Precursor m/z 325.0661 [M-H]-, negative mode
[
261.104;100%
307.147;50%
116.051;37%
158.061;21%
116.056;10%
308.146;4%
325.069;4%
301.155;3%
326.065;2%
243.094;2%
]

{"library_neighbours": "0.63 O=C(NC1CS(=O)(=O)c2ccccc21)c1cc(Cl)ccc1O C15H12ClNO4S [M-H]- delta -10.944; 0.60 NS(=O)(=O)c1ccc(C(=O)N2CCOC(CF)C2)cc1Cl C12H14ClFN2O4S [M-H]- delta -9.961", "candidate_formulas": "C17H14N2O3S (+2.6 ppm), C10H8F6N6 (+5.9 ppm), C8H17F3N2O6S (-7.9 ppm); 87 CHNOPSFCl formulas within 10 ppm", "formula": "C17H14N2O3S", "precursor_ion": "C17H13N2O3S-", "neutral_losses": "O2S (sulfur dioxide) to 261.104", "rdbe": "12", "smiles": "O=C(NC1CS(=O)(=O)c2ccccc21)c1cc2ccccc2[nH]1", "instrument": "Bruker timsTOF Pro 2", "collision_energy": "20/40/60 eV combined", "ccs": "185.1"}
